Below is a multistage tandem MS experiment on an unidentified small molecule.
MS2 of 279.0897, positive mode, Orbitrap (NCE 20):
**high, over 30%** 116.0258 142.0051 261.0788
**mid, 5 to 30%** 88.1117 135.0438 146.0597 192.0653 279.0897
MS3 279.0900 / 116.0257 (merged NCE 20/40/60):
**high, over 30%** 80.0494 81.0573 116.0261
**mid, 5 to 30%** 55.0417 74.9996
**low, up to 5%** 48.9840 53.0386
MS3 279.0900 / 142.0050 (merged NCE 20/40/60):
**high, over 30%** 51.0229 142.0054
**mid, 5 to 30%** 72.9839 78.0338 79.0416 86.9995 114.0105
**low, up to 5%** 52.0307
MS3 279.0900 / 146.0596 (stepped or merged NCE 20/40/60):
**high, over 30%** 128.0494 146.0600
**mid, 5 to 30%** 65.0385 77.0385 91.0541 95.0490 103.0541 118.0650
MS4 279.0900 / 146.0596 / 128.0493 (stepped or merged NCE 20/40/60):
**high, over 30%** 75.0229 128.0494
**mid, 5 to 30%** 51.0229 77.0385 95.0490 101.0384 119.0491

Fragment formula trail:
C14H16ClN2O2+, minus C9H9NO2 gives C5H7ClN+
C14H16ClN2O2+, minus C8H11NO gives C6H5ClNO+
C14H16ClN2O2+, minus C5H8ClNO gives C9H8NO+, minus H2O gives C9H6N+
adduct: [M+H]+
formula: C14H15ClN2O2
name: 4-chloro-N-[4-(2-hydroxyethyl)phenyl]-1-methyl-1H-pyrrole-2-carboxamide
smiles: Cn1cc(Cl)cc1C(=O)Nc1ccc(CCO)cc1
